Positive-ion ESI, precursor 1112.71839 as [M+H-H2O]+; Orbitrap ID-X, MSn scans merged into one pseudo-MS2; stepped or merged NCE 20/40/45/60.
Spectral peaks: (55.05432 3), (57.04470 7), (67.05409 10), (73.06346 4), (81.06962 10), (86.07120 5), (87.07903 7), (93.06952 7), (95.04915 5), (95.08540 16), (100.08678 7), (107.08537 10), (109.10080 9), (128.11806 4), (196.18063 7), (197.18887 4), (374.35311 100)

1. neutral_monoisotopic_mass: 1129.7237
2. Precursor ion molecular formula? C58H102N3O17+
3. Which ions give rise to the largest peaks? 196.18063 C11H22N3+; 100.08678 C4H10N3+; 57.04470 C2H5N2+
4. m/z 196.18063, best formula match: C11H22N3+
5. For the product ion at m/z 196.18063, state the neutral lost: C47H80O17
6. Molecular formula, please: C58H103N3O18
7. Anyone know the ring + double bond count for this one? 9
8. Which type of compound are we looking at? Phenylpropanoids and polyketides / Macrolides and analogues
9. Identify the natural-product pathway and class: Polyketides; Macrolides; Macrolide lactones
10. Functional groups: carboxylic acid, ester, lactone, alcohol, guanidine
11. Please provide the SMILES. C1(C(C)CC(C)=CCCCCCNC(N)=NC)OC(=O)C(C)C(O)C=CC(C)C(O)CC(O)C(C)C(O)CCC(C)C(O)CC2(O)OC(CC(OC(=O)CC(=O)O)CC(O)CC(O)C(C)C(O)C(C)=CCCC1C)CC(O)C2O
12. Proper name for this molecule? Guanidylfungin A
13. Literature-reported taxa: Streptomyces hygroscopicus
